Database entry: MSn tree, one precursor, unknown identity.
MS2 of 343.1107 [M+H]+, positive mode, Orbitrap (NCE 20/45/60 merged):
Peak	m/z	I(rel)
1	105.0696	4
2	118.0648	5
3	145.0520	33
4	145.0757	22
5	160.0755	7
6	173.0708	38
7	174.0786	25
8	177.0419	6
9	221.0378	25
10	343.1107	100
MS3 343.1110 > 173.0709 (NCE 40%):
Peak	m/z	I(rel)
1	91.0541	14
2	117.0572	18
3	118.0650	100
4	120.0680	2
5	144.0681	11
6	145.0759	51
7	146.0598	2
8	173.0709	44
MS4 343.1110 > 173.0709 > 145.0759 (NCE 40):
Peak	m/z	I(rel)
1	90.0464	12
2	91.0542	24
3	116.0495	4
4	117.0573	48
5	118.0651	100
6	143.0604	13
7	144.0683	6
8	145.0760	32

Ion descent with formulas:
C18H19N2O3S+ -(C8H10O2S)-> C10H9N2O+ -(CO)-> C9H9N2+
formula	C18H18N2O3S
smiles	Cc1cccc(CS(=O)(=O)NCc2ccc(-c3ccco3)nc2)c1
